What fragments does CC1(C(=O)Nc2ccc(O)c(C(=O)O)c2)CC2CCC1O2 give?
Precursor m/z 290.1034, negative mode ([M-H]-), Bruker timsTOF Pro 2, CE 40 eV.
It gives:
# ProductMz	RelativeIntensity	ion
93.035	2	C6H5O-
107.038	90	C6H5NO-
134.025	9	C7H4NO2-
136.040	12	C7H6NO2-
176.071	2	C10H10NO2-
202.088	2	C12H12NO2-
203.108	2
245.106	3	C14H15NO3-
246.114	100	C14H16NO3-
290.104	4	C15H16NO5-
